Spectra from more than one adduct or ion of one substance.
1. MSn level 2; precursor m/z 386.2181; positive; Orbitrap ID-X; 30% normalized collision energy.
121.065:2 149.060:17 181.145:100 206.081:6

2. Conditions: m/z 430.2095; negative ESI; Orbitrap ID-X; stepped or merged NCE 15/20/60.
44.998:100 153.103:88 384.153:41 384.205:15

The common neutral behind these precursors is 385.2108 from 386.2181 as [M+H]+, 385.2113 from 430.2095 as [M+HCOO]-.
1. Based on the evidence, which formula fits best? C20H27N5O3
2. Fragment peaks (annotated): from the [M+H]+ precursor, 206.081 C11H12NO3+; 181.145 C9H17N4+; 149.060 C9H9O2+
3. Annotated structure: CCOc1ccccc1C(=O)NCC(=O)N1CCC(c2nncn2CC)CC1
